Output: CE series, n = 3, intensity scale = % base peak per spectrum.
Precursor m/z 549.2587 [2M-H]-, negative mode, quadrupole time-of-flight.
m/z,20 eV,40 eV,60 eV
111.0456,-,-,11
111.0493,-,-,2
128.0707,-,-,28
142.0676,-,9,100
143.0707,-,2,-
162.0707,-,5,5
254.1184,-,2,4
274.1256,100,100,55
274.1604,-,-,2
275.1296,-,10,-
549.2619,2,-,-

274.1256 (C13H18F2NO3-) rules the low-energy spectrum, and 142.0676 (C7H9FNO-) rules the high-energy one.
- Fragment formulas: 274.1256 C13H18F2NO3-; 142.0676 C7H9FNO-; 128.0707 C6H10NO2-; 111.0456 C6H7O2-
- So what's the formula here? C13H19F2NO3
- Proposed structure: C1(NC(=O)C2CCC(F)(F)CC2)CCCC1C(=O)O
